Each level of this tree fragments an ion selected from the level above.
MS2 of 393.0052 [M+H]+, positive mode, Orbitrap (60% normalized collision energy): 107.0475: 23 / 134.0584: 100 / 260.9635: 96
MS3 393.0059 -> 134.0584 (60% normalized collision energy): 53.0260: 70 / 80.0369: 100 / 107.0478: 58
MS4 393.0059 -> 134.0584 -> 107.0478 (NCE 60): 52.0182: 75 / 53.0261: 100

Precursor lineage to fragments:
C11H14IN4O4+ -(C5H8IO4)-> C6H6N4+ -(CHN)-> C5H5N3+
formula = C11H13IN4O4
smiles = OC1C(O)C(CO)OC1n1cc(I)c2c(N)ncnc21
name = 5-Iodotubercidin
